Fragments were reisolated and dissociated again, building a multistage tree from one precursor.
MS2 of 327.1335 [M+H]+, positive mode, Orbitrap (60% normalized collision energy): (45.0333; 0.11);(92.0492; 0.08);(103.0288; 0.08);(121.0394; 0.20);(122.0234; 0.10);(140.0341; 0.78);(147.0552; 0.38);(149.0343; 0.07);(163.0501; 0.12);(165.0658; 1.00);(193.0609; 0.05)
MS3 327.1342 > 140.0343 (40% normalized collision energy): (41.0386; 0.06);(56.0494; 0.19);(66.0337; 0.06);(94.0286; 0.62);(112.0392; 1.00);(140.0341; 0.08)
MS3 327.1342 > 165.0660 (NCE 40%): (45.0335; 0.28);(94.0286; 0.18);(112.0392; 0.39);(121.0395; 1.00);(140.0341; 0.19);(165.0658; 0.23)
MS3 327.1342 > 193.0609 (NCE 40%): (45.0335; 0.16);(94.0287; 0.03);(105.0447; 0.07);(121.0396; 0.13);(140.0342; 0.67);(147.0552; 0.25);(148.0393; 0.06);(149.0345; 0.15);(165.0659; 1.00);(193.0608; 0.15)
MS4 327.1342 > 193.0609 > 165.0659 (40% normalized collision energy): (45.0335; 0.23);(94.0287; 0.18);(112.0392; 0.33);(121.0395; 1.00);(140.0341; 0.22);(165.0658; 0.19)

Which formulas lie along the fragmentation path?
C18H19N2O4+ -(C10H10O2)-> C8H9N2O2+
C18H19N2O4+ -(C9H10O)-> C9H9N2O3+ -(CO)-> C8H9N2O2+
- Determine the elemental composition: C18H18N2O4
- Please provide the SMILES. COC(=O)c1cccc(C(=O)N2CCOc3ccccc3C2C)n1
